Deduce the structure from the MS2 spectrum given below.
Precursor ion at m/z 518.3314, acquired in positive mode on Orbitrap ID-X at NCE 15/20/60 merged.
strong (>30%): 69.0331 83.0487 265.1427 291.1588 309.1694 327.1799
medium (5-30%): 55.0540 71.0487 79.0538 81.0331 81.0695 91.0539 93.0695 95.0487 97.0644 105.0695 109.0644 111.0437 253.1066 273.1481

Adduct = [M+NH4]+
Formula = C26H44O9
Smiles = CC(=CC(=O)OCCCCCCCCC(=O)O)CC1OCC(CC2OC2C(C)C(C)O)C(O)C1O
Name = Mupirocin
